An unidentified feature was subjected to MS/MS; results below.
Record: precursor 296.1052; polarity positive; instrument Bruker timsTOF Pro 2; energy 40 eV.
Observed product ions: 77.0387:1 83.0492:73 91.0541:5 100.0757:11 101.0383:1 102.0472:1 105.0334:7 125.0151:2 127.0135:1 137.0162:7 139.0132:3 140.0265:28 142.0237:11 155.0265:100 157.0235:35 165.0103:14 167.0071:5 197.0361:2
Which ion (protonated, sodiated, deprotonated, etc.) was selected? [M+H]+. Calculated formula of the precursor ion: C15H19ClNO3+. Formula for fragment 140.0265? C7H7ClN+. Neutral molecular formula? C15H18ClNO3. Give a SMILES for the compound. COC(=O)CC(NC(=O)C1CC1C)c1ccccc1Cl.
